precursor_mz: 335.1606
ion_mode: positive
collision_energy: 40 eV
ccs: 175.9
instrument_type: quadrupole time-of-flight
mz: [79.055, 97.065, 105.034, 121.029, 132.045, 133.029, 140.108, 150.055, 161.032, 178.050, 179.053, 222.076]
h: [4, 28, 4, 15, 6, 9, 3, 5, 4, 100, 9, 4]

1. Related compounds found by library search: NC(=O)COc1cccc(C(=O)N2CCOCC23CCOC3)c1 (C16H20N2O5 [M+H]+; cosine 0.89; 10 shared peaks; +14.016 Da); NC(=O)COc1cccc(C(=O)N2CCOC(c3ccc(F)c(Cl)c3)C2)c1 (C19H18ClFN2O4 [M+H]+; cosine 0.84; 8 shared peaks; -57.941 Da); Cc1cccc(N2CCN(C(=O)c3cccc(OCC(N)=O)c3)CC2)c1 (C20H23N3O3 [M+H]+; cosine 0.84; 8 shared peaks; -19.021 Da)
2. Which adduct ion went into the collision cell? [M+H]+
3. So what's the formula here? C17H22N2O5
4. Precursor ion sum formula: C17H23N2O5+
5. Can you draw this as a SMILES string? NC(=O)COc1cccc(C(=O)N2CCOC3(CCCOC3)C2)c1
